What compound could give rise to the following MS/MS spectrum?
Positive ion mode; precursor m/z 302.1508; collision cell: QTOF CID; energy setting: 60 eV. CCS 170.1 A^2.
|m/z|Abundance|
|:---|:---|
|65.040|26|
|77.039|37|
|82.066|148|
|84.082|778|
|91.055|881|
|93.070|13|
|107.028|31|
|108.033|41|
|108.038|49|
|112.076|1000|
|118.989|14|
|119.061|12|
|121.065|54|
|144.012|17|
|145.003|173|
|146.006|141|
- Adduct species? [M+H]+
- What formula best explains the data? C16H19N3O3
- Structure, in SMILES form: COc1ccccc1Cc1noc(C2CCCC(=O)N2C)n1
